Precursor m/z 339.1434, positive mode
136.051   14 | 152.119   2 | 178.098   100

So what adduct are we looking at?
[M+H]+
Which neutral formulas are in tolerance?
C16H17F3N4O (+2.0 ppm), C16H25F3S2 (+3.4 ppm), C16H20F2N4S (-4.6 ppm), C18H20F2O4 (+9.3 ppm); 57 CHNOPSFCl formulas within 10 ppm
So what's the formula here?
C16H17F3N4O
Deduced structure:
Cn1nc2c(c1NC(=O)Cc1cccc(C(F)(F)F)n1)CCCC2
Instrument:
Bruker timsTOF Pro 2
Which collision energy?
40 eV
CCS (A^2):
174.8
